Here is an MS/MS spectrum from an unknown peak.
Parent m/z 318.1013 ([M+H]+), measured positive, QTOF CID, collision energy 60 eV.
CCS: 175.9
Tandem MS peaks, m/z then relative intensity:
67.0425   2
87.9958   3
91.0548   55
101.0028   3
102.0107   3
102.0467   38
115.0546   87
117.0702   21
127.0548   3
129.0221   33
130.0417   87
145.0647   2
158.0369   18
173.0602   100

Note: [M+H]+ assumed; M = 318.1013 - 1.0073 = 317.0940 Da.
Taking C16H16ClN3O2 from the 55 candidates at 10 ppm (+2.9 ppm error, RDBE 10).
Top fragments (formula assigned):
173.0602 C11H9O2+, loss of C5H8ClN3
129.0221 C5H6ClN2+, loss of C11H11NO2
115.0546 C9H7+, loss of C7H10ClN3O2
102.0467 C8H6+, loss of C8H11ClN3O2
91.0548 C7H7+, loss of C9H10ClN3O2; benzyl/tropylium
Assign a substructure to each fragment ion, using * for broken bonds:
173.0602 *C(=O)c1coc2ccc(CC)cc12
129.0221 *Cc1nn(C)cc1Cl
Assigned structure CCc1ccc2occ(C(=O)NCc3nn(C)cc3Cl)c2c1; molecular formula C16H16ClN3O2.
